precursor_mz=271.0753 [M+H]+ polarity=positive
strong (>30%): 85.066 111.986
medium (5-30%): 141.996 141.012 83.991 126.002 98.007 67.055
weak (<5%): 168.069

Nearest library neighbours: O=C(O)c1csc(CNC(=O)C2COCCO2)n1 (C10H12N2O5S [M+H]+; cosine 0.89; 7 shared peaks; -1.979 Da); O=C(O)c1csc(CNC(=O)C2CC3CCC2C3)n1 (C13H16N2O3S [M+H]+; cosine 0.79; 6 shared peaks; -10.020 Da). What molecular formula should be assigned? C11H14N2O4S. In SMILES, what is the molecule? O=C(O)c1csc(CNC(=O)C2CCCCO2)n1. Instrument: Bruker timsTOF Pro 2. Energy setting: 60 eV. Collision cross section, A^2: 160.6.
